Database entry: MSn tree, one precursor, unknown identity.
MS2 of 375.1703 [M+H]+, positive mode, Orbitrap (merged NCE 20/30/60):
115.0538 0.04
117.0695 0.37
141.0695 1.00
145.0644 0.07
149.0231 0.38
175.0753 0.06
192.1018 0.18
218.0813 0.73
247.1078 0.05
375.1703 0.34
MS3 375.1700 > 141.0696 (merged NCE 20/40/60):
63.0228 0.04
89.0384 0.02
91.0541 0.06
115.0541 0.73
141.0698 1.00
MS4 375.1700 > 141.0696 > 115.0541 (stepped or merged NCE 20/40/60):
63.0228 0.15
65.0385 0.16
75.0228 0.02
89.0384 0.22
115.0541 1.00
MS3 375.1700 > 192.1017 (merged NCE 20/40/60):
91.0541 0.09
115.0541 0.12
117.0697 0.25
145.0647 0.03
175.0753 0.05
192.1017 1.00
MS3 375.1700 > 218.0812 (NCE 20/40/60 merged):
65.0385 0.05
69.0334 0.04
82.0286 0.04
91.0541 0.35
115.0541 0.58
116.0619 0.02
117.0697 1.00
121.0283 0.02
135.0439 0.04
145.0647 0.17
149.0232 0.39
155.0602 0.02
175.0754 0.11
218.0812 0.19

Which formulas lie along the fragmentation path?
C23H23N2O3+ -(C12H14N2O3)-> C11H9+ -(C2H2)-> C9H7+
C23H23N2O3+ -(C12H9NO)-> C11H14NO2+
C23H23N2O3+ -(C11H11N)-> C12H12NO3+
Determine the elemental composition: C23H22N2O3. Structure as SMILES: O=C(NCc1cccc2ccccc12)N1CCC(c2ccc3c(c2)OCO3)C1.
